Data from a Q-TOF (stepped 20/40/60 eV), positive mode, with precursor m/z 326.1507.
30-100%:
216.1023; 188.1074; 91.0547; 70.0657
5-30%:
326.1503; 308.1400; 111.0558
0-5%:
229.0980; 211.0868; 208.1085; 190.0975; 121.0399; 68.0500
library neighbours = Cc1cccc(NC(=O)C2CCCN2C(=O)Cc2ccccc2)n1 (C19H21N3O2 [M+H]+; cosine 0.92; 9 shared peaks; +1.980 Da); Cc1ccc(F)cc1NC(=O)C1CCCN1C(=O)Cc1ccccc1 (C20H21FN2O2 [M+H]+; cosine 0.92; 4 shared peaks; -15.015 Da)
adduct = [M+H]+
formula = C18H19N3O3
precursor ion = C18H20N3O3+
fragments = 308.1400 C18H18N3O2+; 216.1023 C13H14NO2+; 188.1074 C12H14NO+; 111.0558 C5H7N2O+; 91.0547 C7H7+; 70.0657 C4H8N+
neutral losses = H2O (water) to 308.1400
groups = amide, benzene ring, pyridine, pyrrolidine
name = N-(3-hydroxypyridin-2-yl)-1-(2-phenylacetyl)pyrrolidine-2-carboxamide
smiles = O=C(Nc1ncccc1O)C1CCCN1C(=O)Cc1ccccc1
